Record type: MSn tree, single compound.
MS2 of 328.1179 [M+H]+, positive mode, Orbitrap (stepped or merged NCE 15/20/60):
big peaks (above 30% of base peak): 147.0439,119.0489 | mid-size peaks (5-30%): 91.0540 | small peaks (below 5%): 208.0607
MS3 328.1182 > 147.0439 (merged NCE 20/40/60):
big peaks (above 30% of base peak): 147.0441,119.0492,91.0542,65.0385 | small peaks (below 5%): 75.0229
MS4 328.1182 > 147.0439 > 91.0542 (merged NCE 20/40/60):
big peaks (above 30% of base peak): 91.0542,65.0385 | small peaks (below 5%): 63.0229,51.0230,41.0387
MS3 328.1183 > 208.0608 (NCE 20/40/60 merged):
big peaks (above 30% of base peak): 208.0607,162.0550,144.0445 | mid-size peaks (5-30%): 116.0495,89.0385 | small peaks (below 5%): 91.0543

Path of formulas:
C18H18NO5+ -(C9H11NO3)-> C9H7O2+ -(C2O2)-> C7H7+
C18H18NO5+ -(C8H8O)-> C10H10NO4+
Q: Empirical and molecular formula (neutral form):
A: C18H17NO5
Q: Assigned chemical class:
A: Organic acids and derivatives > Carboxylic acids and derivatives > Amino acids, peptides, and analogues
Q: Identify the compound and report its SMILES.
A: O=C(C=Cc1ccc(O)cc1)NC(Cc1ccc(O)cc1)C(=O)O
Q: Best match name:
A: (2S)-3-(4-hydroxyphenyl)-2-[3-(4-hydroxyphenyl)prop-2-enamido]propanoic acid
Q: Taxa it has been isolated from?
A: Theobroma cacao, Allium atroviolaceum
